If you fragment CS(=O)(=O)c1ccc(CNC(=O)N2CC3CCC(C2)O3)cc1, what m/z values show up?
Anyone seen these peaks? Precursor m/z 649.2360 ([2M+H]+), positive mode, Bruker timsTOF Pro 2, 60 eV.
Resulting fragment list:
S (> 30 %): m/z 96.081 [C6H10N+], 114.092 [C6H12NO+]
M (5–30 %): m/z 140.071 [C7H10NO2+]
W (≤ 5 %): m/z 79.055 [C6H7+], 107.050 [C7H7O+], 169.032 [C8H9O2S+]
Collision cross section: 237.0
